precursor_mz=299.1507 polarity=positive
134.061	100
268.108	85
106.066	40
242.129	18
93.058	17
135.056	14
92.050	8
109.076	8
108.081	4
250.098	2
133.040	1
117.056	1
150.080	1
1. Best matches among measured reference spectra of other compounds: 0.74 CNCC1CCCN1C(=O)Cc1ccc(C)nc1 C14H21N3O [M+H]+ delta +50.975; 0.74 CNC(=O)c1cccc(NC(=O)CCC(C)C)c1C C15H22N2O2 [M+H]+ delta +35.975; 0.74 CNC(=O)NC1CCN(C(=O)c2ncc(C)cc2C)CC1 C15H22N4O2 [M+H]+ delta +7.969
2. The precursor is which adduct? [M+H]+
3. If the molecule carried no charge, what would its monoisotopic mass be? 298.1430
4. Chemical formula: C16H18N4O2
5. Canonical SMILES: CNC(=O)Nc1ccc(NC(=O)CCc2cccnc2)cc1
6. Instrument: Bruker timsTOF Pro 2
7. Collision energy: 40 eV
8. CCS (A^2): 164.0
